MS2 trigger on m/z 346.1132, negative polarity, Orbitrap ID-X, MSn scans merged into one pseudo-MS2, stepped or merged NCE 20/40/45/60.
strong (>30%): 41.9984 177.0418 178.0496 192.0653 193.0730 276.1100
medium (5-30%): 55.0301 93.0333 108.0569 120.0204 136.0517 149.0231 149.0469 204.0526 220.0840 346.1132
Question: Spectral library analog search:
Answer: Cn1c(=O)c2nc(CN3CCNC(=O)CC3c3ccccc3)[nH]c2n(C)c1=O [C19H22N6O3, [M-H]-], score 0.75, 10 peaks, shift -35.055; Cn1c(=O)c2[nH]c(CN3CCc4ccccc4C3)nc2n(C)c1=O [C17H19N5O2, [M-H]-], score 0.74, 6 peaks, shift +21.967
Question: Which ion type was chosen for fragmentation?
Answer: [M-H]-
Question: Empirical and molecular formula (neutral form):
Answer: C13H16F3N5O3
Question: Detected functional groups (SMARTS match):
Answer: alcohol; tertiary amine; pyrrolidine; imidazole; pyrimidine; trifluoromethyl
Question: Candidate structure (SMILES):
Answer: Cn1c(=O)c2[nH]c(CN3CCC(O)(C(F)(F)F)C3)nc2n(C)c1=O
